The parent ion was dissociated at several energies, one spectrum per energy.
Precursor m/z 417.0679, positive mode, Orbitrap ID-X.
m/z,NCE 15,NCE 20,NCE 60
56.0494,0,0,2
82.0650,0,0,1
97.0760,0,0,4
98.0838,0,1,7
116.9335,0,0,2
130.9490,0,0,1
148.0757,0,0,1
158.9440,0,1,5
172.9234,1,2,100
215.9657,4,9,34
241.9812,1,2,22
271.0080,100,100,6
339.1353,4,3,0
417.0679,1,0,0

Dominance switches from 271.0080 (C10H12BrN2O2+) to 172.9234 (C5H2BrO2+) across the collision energy range.
Selected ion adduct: [M+H]+. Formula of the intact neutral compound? C17H17BrN6O2. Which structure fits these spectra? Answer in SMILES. O=C(c1ccc(Br)o1)N1CCN(Cc2nnnn2-c2ccccc2)CC1.
